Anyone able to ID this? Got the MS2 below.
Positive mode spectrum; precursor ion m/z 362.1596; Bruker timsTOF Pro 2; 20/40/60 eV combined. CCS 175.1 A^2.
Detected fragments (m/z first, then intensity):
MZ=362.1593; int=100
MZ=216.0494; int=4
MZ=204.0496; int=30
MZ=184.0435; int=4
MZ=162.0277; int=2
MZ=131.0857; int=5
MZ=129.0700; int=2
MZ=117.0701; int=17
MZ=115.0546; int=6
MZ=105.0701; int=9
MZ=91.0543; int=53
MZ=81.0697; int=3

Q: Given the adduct [M+H]+, what is the neutral mass? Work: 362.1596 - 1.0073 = 361.1523 Da.
Formula: C18H18F3N5, +2.5 ppm, RDBE 11 (one of 69 candidates at 10 ppm).
Candidate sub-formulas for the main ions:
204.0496 C6H5F3N5+, loss of C12H14
117.0701 C9H9+, loss of C9H10F3N5
115.0546 C9H7+, loss of C9H12F3N5
105.0701 C8H9+, loss of C10H10F3N5
91.0543 C7H7+, loss of C11H12F3N5; benzyl/tropylium
Interpreted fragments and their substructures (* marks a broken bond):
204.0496 *N(*)c1cc(C(F)(F)F)nc2ncnn12
117.0701 *C(*)(C)Cc1ccccc1
115.0546 *C(*)(C)Cc1ccccc1
91.0543 *Cc1ccccc1
Top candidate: 2-benzyl-2-methyl-1-[5-(trifluoromethyl)-[1,2,4]triazolo[1,5-a]pyrimidin-7-yl]pyrrolidine, C18H18F3N5, SMILES CC1(Cc2ccccc2)CCCN1c1cc(C(F)(F)F)nc2ncnn12
